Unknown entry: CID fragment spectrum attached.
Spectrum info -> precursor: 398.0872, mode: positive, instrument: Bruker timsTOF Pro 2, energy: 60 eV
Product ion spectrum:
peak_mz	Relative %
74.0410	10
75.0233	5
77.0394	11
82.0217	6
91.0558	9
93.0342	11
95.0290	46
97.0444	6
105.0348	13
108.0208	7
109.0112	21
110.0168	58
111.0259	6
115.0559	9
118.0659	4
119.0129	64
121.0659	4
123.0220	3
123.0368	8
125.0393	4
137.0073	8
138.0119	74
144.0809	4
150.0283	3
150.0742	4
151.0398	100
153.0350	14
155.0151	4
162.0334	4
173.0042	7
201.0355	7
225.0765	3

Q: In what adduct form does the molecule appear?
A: [M+H]+
Q: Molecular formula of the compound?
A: C18H17F2NO5S
Q: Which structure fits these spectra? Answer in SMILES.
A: COc1cccc(C(=O)N2CCS(=O)(=O)c3ccccc3C2)c1OC(F)F
